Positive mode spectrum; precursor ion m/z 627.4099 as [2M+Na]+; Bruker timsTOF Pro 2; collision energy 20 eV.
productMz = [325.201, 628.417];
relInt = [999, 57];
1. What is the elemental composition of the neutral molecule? C17H26N4O
2. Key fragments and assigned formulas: 325.201 C17H26N4NaO+
3. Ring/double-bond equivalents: 7
